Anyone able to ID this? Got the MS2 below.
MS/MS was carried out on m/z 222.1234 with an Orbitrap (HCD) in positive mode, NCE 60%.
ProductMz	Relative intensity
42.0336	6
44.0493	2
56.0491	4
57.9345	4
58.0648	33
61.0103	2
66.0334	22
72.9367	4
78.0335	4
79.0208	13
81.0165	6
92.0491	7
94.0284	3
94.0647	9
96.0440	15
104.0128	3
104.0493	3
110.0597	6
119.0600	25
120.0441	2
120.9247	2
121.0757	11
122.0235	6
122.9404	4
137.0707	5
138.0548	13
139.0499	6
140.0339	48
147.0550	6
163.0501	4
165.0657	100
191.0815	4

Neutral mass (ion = [M+H]+): 222.1234 - 1.0073 = 221.1161 Da.
Candidates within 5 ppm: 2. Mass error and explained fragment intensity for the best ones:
C11H15N3O2 -1.4 ppm, 78%
C6H16ClN7 +2.5 ppm, 13%
m/z 119.0600 fits C11H15N3O2 (as C7H7N2+) and rules out C6H16ClN7.
Consensus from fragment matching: C11H15N3O2 (-1.4 ppm error, RDBE 6).
Given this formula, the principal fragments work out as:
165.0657 C8H9N2O2+, loss of C3H7N
139.0499 C6H7N2O2+, loss of C5H9N
121.0757 C7H9N2+, loss of C4H7NO2
119.0600 C7H7N2+, loss of C4H9NO2
96.0440 C5H6NO+, loss of C6H10N2O
66.0334 C4H4N+, loss of C7H12N2O2
58.0648 C3H8N+, loss of C8H8N2O2
Structure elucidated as C1CN(c2cc(C(=O)O)ccn2)CCN1C; its formula is C11H15N3O2.
